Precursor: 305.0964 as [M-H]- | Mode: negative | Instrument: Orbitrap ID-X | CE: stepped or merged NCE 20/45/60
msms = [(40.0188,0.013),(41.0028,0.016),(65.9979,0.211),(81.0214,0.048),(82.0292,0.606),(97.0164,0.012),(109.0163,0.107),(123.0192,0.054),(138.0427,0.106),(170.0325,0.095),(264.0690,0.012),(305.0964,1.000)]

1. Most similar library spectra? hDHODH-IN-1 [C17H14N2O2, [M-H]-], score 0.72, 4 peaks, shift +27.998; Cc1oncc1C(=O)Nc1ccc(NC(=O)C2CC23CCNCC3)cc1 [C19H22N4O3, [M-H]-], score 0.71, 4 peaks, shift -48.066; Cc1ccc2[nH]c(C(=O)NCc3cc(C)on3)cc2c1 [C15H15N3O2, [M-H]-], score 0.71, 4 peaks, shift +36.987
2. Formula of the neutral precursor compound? C15H18N2O3S
3. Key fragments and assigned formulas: 109.0163 C5H3NO2-; 82.0292 C4H4NO-; 65.9979 C3NO-
4. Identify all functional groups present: amide; thiophene
5. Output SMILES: Cc1oncc1C(=O)NCC1(c2cccs2)CCOCC1
